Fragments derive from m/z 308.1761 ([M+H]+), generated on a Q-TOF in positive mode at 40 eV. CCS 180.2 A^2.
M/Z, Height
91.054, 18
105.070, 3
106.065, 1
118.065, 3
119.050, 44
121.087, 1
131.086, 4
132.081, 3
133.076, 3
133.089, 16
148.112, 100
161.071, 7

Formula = C19H21N3O
Groups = aniline nitrogen, benzene ring
Smiles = Cc1ccc(-c2nnc(C(C)Nc3cc(C)ccc3C)o2)cc1
Name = 2,5-dimethyl-N-{1-[5-(4-methylphenyl)-1,3,4-oxadiazol-2-yl]ethyl}aniline
